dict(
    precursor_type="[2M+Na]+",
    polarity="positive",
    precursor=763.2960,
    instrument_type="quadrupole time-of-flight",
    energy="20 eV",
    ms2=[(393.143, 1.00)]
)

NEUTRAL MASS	370.1529
FORMULA	C20H22N2O5
FRAGMENTS	393.143 C20H22N2NaO5+
